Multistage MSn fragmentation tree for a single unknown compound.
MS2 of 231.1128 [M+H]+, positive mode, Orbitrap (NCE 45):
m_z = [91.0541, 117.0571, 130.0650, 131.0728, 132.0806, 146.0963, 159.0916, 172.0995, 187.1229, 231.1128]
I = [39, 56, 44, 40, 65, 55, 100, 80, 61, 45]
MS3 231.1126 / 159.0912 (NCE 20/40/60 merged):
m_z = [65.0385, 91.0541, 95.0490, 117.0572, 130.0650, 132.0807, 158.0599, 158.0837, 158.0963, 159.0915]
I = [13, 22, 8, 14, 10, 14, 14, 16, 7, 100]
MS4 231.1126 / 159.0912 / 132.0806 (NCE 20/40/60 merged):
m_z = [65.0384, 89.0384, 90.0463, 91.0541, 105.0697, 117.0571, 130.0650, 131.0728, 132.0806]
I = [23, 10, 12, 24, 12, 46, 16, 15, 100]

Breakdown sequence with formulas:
C13H15N2O2+, minus C3H4O2 gives C10H11N2+, minus CHN gives C9H10N+
formula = C13H14N2O2
smiles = CCc1c(C(=O)O)cnn1-c1ccc(C)cc1
